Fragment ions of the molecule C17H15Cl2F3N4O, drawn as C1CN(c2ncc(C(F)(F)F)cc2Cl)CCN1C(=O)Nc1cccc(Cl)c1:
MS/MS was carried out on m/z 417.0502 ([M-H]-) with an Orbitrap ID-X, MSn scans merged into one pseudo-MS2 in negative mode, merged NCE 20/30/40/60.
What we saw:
<mzs>112.000 139.011 159.017 174.988 194.994 208.002 264.052</mzs>
<intensities>4 2 8 2 28 4 100</intensities>
